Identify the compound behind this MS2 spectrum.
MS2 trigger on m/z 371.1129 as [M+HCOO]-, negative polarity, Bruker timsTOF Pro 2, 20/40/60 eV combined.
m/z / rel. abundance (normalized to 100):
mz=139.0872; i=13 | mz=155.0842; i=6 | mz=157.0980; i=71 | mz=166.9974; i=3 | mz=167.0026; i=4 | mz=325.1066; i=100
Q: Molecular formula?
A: C14H19ClN4O3
Q: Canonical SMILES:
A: CNC(=O)CC1CN(C(=O)NCc2ncccc2Cl)CC1O
Q: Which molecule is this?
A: rac-(3R,4S)-N-[(3-chloropyridin-2-yl)methyl]-3-hydroxy-4-[(methylcarbamoyl)methyl]pyrrolidine-1-carboxamide
